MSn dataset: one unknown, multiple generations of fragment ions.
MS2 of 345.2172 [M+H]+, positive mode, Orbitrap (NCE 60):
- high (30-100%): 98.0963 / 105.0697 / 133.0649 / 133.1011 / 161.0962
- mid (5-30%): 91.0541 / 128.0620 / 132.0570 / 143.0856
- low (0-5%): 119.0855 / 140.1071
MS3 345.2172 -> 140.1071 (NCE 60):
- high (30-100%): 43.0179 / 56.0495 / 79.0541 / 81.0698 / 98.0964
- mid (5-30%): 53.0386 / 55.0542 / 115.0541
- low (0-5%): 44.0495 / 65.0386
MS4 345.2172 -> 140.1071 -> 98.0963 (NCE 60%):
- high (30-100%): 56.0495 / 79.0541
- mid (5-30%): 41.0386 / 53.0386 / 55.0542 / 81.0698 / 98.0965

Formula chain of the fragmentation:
C20H29N2O3+ -(C12H15NO2)-> C8H14NO+ -(C2H2O)-> C6H12N+
What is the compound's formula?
C20H28N2O3
Structure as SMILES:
CCc1cccc2c1OCCC2NC(=O)C1(NC(C)=O)CCCCC1
